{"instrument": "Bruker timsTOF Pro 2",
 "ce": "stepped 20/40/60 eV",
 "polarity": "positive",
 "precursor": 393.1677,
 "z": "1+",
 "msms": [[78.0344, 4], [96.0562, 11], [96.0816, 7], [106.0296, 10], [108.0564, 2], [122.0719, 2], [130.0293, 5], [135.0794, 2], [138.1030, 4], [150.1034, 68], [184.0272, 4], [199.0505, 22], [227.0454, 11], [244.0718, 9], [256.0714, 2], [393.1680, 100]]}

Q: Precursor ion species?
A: [M+H]+
Q: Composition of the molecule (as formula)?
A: C20H20N6O3
Q: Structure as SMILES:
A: Cc1noc2nc(-c3ccco3)cc(C(=O)NCc3nnc4n3CCCCC4)c12
